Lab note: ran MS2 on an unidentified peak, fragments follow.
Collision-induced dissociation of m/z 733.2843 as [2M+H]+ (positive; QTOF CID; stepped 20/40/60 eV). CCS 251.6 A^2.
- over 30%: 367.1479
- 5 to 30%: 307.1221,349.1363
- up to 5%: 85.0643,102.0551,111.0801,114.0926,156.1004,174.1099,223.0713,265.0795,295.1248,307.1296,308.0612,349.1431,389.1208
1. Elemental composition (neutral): C15H21F3N2O5
2. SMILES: O=C(O)CCN(CC1CCCO1)C(=O)C1CC(=O)N(CC(F)(F)F)C1
